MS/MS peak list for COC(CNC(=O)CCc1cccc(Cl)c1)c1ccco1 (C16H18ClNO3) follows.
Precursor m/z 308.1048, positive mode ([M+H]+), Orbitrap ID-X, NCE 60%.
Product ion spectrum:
m/z 254.012 (0.071); 236.002 (0.114); 146.023 (0.077); 139.031 (0.987); 125.015 (0.134); 110.060 (1.000); 103.054 (0.541); 83.049 (0.220); 82.065 (0.878); 80.049 (0.091); 67.054 (0.764); 65.038 (0.091); 44.013 (0.104)
